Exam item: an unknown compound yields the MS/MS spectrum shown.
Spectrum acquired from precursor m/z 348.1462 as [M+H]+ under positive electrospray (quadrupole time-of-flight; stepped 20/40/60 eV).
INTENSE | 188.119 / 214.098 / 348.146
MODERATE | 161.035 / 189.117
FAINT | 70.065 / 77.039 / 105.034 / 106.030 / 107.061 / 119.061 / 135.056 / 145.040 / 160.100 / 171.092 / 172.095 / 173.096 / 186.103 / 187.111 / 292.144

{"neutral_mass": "347.1382", "precursor_ion": "C19H18N5O2+", "diagnostic_ions": "77.039 = phenyl", "formula": "C19H17N5O2", "rdbe": "14", "smiles": "Cc1nc(-c2ccc(NC(=O)c3cc(-c4ccco4)[nH]n3)cc2)[nH]c1C", "name": "N-[4-(4,5-dimethyl-1H-imidazol-2-yl)phenyl]-5-(furan-2-yl)-1H-pyrazole-3-carboxamide"}
